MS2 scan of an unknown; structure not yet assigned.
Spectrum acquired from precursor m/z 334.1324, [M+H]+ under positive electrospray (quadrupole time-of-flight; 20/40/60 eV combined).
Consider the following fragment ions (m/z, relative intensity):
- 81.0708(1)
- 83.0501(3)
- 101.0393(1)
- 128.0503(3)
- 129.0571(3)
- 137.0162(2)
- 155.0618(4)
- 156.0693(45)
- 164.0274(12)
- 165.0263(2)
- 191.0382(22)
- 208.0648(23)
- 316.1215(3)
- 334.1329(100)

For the [M+H]+ case the neutral comes to 334.1324 - 1.0073 = 333.1251 Da.
Accurate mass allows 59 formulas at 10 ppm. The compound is C17H20ClN3O2 (+2.2 ppm, 9 rings plus double bonds).
Annotated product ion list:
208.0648 C10H11ClN3+, loss of C7H10O2
191.0382 C10H8ClN2+, loss of C7H13NO2
164.0274 C9H7ClN+, loss of C8H14N2O2
83.0501 C5H7O+, loss of C12H14ClN3O
Observed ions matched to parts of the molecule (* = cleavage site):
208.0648 *NCc1c(Cl)cccc1-n1ccnc1
191.0382 *Cc1c(Cl)cccc1-n1ccnc1
83.0501 *CC1CCOC1
Pretty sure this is O=C(CCC1CCOC1)NCc1c(Cl)cccc1-n1ccnc1 - formula checks out as C17H20ClN3O2.
